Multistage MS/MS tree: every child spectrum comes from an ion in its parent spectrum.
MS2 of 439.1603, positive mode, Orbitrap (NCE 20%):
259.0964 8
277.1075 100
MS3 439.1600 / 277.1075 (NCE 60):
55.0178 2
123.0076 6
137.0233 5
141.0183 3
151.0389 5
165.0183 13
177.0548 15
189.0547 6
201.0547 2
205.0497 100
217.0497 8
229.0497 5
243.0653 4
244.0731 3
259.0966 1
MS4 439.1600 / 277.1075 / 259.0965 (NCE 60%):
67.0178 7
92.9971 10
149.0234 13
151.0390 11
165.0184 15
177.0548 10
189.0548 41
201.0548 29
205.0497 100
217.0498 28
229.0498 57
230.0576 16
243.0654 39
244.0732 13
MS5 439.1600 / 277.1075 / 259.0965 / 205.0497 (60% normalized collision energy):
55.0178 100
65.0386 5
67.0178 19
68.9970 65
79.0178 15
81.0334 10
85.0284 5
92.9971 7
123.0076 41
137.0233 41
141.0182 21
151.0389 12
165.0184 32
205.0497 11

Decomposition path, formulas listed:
C21H27O10+, minus C6H10O5 gives C15H17O5+, minus H2O gives C15H15O4+, minus C4H6 gives C11H9O4+
{"adduct": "[M+H]+", "formula": "C21H26O10", "class": "Benzopyrans / 1-benzopyrans", "np_class": "Polyketides; Chromanes", "smiles": "Cc1cc(=O)c2c(O)c3c(cc2o1)OC(C(C)(C)OC1OC(CO)C(O)C(O)C1O)C3", "name": "Monnieriside g"}
